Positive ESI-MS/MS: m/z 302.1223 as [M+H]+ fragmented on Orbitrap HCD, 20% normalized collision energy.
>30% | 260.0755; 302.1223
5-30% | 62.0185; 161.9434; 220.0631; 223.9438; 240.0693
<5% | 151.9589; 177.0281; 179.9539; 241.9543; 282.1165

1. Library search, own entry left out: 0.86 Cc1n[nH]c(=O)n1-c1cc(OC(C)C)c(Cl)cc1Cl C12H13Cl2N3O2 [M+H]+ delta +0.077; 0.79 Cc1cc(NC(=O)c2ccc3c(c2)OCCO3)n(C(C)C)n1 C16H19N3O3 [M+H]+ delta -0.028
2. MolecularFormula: C12H14F3N5O
3. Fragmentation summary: 260.0755 C9H9F3N5O+; 240.0693 C9H8F2N5O+; 220.0631 C9H7FN5O+
4. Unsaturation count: 7
